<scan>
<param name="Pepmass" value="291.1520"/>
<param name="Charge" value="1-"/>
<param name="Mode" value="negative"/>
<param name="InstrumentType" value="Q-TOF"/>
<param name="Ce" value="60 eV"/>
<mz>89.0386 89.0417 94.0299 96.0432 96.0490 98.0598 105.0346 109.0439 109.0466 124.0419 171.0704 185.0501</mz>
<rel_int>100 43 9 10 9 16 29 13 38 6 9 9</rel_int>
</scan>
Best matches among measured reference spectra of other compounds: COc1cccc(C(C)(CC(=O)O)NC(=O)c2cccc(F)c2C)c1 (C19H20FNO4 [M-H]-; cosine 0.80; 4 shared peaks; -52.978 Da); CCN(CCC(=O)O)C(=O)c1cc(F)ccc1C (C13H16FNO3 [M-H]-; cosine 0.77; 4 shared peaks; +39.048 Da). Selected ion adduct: [M-H]-. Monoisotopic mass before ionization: 292.1587. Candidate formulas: C9H21FN8S (-0.4 ppm), C16H21FN2O2 (+2.0 ppm), C16H24N2OS (-5.7 ppm), C13H25FN2O2S (-9.6 ppm); 14 CHNOPSFCl formulas within 10 ppm. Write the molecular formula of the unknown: C16H21FN2O2. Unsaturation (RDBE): 7. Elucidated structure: Fc1cc(C(CC)NC(=O)C2CCCC(=O)N2)ccc1C.
